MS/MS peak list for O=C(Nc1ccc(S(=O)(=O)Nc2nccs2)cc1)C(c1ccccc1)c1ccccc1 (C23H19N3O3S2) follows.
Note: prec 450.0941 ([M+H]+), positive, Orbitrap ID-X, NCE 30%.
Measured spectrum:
156.011 / 1000 (C6H6NO2S+)
167.086 / 379 (C13H11+)
286.123 / 301 (C20H16NO+)
140.017 / 237 (C6H6NOS+)
350.085 / 226 (C20H16NO3S+)
108.044 / 215
101.017 / 80 (C3H5N2S+)
92.049 / 57 (C6H6N+)
211.076 / 53
450.094 / 50 (C23H20N3O3S2+)
100.009 / 43 (C3H4N2S+)
168.093 / 32 (C13H12+)
288.139 / 28 (C20H18NO+)
